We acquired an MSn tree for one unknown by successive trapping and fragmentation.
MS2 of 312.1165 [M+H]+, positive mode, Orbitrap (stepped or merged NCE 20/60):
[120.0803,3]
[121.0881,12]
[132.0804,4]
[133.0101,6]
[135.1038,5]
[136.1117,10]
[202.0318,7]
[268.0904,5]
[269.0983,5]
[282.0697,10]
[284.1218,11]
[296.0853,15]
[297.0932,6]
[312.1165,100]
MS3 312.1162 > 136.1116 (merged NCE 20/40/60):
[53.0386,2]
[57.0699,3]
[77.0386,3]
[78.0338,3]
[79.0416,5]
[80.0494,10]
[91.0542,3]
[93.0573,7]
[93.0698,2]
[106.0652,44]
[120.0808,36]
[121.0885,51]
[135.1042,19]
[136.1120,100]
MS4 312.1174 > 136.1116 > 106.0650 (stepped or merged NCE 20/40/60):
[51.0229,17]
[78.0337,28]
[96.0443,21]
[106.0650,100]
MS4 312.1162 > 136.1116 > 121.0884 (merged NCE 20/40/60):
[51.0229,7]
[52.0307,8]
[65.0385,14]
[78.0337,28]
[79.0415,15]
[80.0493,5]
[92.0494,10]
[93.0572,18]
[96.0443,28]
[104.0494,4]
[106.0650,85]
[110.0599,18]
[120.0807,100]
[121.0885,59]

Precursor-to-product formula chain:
C17H18N3OS+ -(C8H4N2OS)-> C9H14N+ -(C2H6)-> C7H8N+
C17H18N3OS+ -(C8H4N2OS)-> C9H14N+ -(CH3)-> C8H11N+
Question: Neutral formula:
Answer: C17H17N3OS
Question: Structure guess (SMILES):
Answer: C(C)(C)(C)c1cc(C(=O)Nc2nc3ccccc3s2)ccn1
